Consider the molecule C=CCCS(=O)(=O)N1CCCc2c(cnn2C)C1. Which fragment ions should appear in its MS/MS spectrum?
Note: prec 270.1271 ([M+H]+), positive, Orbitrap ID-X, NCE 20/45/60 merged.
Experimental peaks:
270.1273; 100 "C12H20N3O2S+" / 55.0540; 19 "C4H7+" / 109.0759; 17 "C6H9N2+" / 150.1027; 16 "C8H12N3+" / 136.0869; 10 "C7H10N3+" / 123.0916; 9 "C7H11N2+" / 121.0759; 6 "C7H9N2+" / 122.0712; 5 "C6H8N3+" / 162.0584; 4 "C6H12NO2S+" / 95.0602; 4 "C5H7N2+" / 151.1105; 4 "C8H13N3+" / 44.0494; 4 "C2H6N+" / 133.0760; 3 "C8H9N2+" / 152.1182; 3 "C8H14N3+" / 96.0806; 3 / 119.0603; 3 "C7H7N2+" / 68.0493; 3 "C4H6N+" / 94.0650; 3 "C6H8N+" / 107.0602; 3 "C6H7N2+" / 122.0836; 3 "C7H10N2+"
